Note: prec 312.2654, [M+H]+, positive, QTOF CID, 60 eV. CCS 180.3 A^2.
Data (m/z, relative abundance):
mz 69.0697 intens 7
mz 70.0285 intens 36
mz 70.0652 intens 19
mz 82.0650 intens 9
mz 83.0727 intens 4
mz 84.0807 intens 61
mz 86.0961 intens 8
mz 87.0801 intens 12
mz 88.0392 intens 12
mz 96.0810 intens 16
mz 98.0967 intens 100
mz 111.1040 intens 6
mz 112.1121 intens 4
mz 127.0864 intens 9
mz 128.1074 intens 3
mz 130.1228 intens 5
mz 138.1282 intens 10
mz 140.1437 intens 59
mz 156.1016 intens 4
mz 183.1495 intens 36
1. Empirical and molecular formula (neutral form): C17H33N3O2
2. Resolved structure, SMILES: CCCCN1CCC(NC(=O)N2CCOC(C)(CC)C2)CC1
